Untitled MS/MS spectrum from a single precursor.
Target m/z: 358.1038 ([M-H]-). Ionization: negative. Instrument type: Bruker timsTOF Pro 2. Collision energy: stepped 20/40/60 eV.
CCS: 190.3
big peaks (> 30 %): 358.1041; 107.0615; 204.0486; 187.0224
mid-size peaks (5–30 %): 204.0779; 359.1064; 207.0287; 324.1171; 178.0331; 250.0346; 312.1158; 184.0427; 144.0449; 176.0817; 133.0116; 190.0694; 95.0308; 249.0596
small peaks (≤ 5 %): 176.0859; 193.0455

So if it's [M-H]-, the molecule itself is 358.1038 + 1.0073 = 359.1111 Da.
Elemental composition C18H18FN3O2S (+2.0 ppm, RDBE 11), picked from 94 formulas within 10 ppm.
Annotated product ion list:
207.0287 C11H8FOS-, loss of C7H9N3O
204.0779 C10H10N3O2-, loss of C8H7FS
204.0486 C11H10NOS-, loss of C7H7FN2O
187.0224 C11H7OS-, loss of C7H10FN3O
107.0615 C6H7N2-, loss of C12H10FNO2S
Fragment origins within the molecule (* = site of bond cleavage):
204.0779 *CC(NC(*)=O)C(=O)Nc1ccc(C)cn1
204.0486 *c1ccccc1CC1SCC(*)NC1=O
107.0615 *Nc1ccc(C)cn1
The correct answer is 6-[(2-fluorophenyl)methyl]-N-(5-methylpyridin-2-yl)-5-oxothiomorpholine-3-carboxamide, C18H18FN3O2S, SMILES Cc1ccc(NC(=O)C2CSC(Cc3ccccc3F)C(=O)N2)nc1.
